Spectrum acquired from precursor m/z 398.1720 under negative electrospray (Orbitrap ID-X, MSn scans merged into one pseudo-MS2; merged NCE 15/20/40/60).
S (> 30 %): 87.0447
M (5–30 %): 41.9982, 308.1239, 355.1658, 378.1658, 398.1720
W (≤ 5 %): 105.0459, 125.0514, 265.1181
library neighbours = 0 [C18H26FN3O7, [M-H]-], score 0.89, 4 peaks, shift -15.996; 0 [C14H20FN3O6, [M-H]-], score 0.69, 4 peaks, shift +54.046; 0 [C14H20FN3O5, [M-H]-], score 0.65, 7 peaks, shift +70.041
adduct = [M-H]-
formula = C18H26FN3O6
precursor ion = C18H25FN3O6-
class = Pyrimidine nucleosides / Pyrimidine 2-deoxyribonucleosides
smiles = CC(C)C(=O)OCC1OC(n2ccc(N)nc2=O)C(C)(F)C1OC(=O)C(C)C
name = Mericitabine
